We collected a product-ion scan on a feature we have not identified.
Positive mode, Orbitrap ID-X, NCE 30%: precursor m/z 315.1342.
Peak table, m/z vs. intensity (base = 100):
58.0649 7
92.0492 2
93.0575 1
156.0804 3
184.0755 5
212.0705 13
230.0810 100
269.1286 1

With [M+H]+ as the ion type, we get M = 315.1342 - 1.0073 = 314.1269.
Of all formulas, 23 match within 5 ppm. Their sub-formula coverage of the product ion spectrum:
C8H20FN6O4P +0.5 ppm, 99%
C17H18N2O4 +0.8 ppm, 100%
C10H18N8O2S -1.3 ppm, 97%
C9H22N4O6S +2.9 ppm, 97%
C11H19N6O3P +4.1 ppm, 99%
With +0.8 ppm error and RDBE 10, C17H18N2O4 fits the fragments better than the alternatives.
Going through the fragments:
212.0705 C13H10NO2+, loss of C4H9NO2
184.0755 C12H10NO+, loss of C5H9NO3
156.0804 C11H10N+, loss of C6H9NO4
58.0649 C3H8N+, loss of C14H11NO4
Matched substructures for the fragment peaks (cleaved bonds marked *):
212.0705 *C(=O)c1cccc(OCc2cccnc2)c1
184.0755 *c1cccc(OCc2cccnc2)c1
58.0649 *NC(*)(C)C
Best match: 2-methyl-2-({3-[(pyridin-3-yl)methoxy]phenyl}formamido)propanoic acid (C17H18N2O4), SMILES C(=O)(O)C(C)(C)NC(=O)c1cccc(OCc2cccnc2)c1
